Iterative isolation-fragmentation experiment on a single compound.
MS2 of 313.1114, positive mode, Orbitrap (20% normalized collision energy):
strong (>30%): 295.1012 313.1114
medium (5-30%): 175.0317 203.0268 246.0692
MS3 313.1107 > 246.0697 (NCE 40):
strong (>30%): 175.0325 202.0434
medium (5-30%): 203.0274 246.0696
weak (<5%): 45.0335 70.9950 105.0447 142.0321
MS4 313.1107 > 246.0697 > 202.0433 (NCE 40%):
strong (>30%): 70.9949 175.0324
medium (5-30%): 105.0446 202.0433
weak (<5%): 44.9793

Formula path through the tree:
C16H17N4OS+ -(C4H5N)-> C12H12N3OS+ -(C2H4O)-> C10H8N3S+
adduct: [M+H]+
formula: C16H16N4OS
smiles: O=C(Cc1csc(-c2ccccn2)n1)NCCn1cccc1
